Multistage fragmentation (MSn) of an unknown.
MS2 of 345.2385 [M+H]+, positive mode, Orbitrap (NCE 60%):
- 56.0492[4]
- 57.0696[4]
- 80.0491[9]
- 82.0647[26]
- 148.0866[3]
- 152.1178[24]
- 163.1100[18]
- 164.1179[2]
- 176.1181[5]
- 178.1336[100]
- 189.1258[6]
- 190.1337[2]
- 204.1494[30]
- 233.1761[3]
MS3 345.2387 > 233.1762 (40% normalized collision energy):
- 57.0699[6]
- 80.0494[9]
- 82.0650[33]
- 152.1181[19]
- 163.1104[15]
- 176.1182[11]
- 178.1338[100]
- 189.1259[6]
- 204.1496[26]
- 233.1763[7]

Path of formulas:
C18H29N6O+ -(C5H8N2O)-> C13H21N4+
Which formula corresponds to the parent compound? C18H28N6O. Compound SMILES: CC(C)c1noc(CN2CCN(c3ccc(C(C)(C)C)nn3)CC2)n1.
